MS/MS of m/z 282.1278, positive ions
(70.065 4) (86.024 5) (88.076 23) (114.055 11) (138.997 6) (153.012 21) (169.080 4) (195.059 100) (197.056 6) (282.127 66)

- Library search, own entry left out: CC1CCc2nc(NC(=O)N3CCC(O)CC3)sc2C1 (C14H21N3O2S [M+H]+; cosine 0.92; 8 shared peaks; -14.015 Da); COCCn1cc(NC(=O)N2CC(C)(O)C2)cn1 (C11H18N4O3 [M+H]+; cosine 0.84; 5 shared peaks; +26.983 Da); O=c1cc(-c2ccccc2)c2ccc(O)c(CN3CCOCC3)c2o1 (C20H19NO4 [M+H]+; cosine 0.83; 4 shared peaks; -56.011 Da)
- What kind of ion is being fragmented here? [M+H]+
- Formula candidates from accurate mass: C10H20FN3O3S (-1.5 ppm), C13H19N3O2S (+2.6 ppm), C15H17F2NO2 (-7.9 ppm), C15H20ClNO2 (+8.1 ppm); 20 CHNOPSFCl formulas within 10 ppm
- Neutral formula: C13H19N3O2S
- For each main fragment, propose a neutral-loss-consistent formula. 195.059 C9H11N2OS+; 153.012 C6H5N2OS+; 138.997 C5H3N2OS+; 114.055 C5H8NO2+; 88.076 C4H10NO+
- Putative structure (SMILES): CC1CCc2nc(NC(=O)N3CCC(O)C3)sc2C1
- Instrument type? Bruker timsTOF Pro 2
- Collision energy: stepped 20/40/60 eV
- CCS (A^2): 168.2
